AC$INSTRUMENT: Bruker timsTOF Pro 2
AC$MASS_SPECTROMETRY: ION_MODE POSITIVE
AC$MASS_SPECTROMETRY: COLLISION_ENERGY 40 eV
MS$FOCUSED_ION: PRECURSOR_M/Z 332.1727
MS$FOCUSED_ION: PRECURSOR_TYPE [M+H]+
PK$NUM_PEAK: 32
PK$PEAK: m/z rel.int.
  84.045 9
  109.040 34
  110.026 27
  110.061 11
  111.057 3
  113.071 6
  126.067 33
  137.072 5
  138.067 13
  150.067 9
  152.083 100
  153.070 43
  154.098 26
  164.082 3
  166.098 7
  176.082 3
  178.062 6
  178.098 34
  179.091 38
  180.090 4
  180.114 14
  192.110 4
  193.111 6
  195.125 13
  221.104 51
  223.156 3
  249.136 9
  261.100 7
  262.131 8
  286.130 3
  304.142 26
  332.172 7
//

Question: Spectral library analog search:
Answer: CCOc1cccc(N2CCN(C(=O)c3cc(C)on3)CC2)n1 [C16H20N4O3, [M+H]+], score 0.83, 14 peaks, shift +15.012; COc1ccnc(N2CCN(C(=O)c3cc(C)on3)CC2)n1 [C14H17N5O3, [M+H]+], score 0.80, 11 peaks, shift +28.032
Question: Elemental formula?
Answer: C16H21N5O3
Question: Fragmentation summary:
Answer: 221.104 C10H13N4O2+, 178.098 C9H12N3O+, 152.083 C7H10N3O+, 110.026 C5H4NO2+, 109.040 C5H5N2O+
Question: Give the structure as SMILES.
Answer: CCOc1cc(C)nc(N2CCN(C(=O)c3cc(C)on3)CC2)n1
